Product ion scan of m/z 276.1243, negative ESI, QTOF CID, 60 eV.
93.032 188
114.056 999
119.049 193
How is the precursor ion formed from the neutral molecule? [M-H]-
Top-ranked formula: C15H19NO4
Fragment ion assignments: 119.049 C8H7O-; 114.056 C5H8NO2-
Which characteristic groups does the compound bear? carboxylic acid, amide, methoxy, benzene ring, pyrrolidine
Give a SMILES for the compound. COc1cccc(CCC(=O)N2CCC(C(=O)O)C2)c1
